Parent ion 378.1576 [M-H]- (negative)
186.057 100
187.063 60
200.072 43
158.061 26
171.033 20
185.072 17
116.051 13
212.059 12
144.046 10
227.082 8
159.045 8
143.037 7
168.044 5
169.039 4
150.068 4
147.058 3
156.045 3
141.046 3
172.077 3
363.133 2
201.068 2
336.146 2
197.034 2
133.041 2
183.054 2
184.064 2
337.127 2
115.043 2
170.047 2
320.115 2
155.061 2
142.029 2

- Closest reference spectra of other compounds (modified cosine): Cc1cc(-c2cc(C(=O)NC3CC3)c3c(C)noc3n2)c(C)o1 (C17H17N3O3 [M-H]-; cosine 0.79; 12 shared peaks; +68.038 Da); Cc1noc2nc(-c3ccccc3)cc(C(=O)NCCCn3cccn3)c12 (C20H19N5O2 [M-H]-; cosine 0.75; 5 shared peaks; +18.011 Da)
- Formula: C20H21N5O3
- Anyone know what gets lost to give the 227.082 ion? C7H9N3O
- Which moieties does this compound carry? amide, pyridine, furan, pyrazole
- Best-matching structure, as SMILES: Cc1cc(-c2cc(C(=O)Nc3c(C)nn(C)c3C)c3c(C)noc3n2)c(C)o1
- MS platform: Bruker timsTOF Pro 2
- Collision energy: 40 eV
- CCS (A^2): 201.0
